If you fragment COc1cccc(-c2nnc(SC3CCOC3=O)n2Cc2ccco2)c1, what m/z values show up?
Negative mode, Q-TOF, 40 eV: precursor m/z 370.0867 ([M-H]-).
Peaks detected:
large, >30%:
206.0397 [C9H8N3OS-]
medium, 5-30%:
119.0351,191.0146
small, <5%:
205.0332
Ion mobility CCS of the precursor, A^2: 179.4
